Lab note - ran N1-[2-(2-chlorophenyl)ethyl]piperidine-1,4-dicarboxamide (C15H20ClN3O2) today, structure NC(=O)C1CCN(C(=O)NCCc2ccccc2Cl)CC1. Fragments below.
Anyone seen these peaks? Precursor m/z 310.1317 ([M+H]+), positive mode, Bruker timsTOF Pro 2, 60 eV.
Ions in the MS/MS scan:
short [0-5%]	69.034 84.044 93.057 95.050
medium [5-30%]	65.039 67.055 68.050 69.070 77.039 82.066 110.060 139.032
tall [30-100%]	84.081 94.065 103.054 112.076
